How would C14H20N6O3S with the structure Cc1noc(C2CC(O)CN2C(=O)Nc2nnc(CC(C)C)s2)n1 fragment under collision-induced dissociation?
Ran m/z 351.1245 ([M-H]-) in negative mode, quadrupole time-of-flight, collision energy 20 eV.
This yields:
Large (over 30%): [127.052 [C5H7N2O2-]; 351.125 [C14H19N6O3S-]]
Medium (5 to 30%): [99.057 [C4H7N2O-]; 109.041 [C5H5N2O-]; 150.068 [C7H8N3O-]; 153.030; 156.060 [C6H10N3S-]; 168.077 [C7H10N3O2-]; 267.093 [C11H15N4O2S-]]
Small (up to 5%): [84.010 [C3H2NO2-]]
